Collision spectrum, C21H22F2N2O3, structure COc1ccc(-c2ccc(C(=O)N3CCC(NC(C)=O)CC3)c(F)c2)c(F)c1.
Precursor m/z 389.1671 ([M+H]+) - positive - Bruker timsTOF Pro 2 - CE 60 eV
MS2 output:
156.037 4
170.053 4 C12H7F+
171.061 4 C12H8F+
175.036 11 C11H5F2+
176.044 67 C11H6F2+
188.044 31 C12H6F2+
204.039 100 C12H6F2O+
218.055 4 C13H8F2O+
219.062 23 C13H9F2O+
232.034 22 C13H6F2O2+
247.057 52 C14H9F2O2+
Collision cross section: 197.2
